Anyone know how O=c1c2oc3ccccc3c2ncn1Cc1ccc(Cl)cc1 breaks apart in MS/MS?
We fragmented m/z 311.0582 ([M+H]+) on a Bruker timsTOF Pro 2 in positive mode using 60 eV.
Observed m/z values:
strong: m/z 89.039 [C7H5+]	125.016 [C7H6Cl+]
medium: m/z 99.000
